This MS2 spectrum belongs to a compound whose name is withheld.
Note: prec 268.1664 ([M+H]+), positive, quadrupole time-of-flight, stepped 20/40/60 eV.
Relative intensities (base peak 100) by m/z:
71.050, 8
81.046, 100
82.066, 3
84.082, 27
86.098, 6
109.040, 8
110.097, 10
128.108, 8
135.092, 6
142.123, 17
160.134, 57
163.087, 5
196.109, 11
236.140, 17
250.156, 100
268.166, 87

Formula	C13H21N3O3
Smiles	CC1(C)CN(C(=O)Cc2ccn[nH]2)CC(COC)O1
